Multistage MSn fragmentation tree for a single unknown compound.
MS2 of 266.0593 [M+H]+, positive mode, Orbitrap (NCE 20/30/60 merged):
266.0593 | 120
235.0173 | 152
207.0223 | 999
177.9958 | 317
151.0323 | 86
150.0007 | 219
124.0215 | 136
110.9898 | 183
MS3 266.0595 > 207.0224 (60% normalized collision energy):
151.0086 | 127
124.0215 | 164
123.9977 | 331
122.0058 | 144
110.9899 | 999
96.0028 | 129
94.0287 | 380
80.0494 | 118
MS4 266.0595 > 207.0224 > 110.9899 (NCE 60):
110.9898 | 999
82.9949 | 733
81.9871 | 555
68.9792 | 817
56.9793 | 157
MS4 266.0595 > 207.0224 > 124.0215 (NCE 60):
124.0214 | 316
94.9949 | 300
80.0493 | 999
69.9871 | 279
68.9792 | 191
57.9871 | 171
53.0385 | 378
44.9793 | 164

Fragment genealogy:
C11H12N3O3S+ -(C2H5NO)-> C9H7N2O2S+ -(C3HNO2)-> C6H6NS+
1. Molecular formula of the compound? C11H11N3O3S
2. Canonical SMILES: CNC(=O)CNC(=O)c1cnc(-c2ccco2)s1
